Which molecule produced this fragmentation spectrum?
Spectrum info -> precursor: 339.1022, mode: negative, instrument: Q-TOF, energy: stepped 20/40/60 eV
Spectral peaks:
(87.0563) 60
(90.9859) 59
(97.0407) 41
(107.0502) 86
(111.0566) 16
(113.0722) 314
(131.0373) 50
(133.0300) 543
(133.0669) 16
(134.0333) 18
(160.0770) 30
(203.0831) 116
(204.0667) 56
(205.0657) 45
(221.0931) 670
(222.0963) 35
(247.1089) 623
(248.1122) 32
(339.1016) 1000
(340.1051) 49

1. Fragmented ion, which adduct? [M-H]-
2. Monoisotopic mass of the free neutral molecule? 340.1093
3. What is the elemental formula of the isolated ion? C15H19N2O5S-
4. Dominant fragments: 247.1089 C13H15N2O3-, 221.0931 C11H13N2O3-, 133.0300 C8H5O2-
5. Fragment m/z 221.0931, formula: C11H13N2O3-
6. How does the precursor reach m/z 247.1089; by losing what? C2H4O2S
7. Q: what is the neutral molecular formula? C15H20N2O5S
8. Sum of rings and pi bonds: 7
9. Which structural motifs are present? amide; phenol; benzene ring
10. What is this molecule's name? N-[1-(1,1-dioxo-1lambda6-thiomorpholin-4-yl)-1-oxopropan-2-yl]-2-(2-hydroxyphenyl)acetamide
11. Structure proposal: S1(=O)(=O)CCN(C(=O)C(C)NC(=O)Cc2ccccc2O)CC1
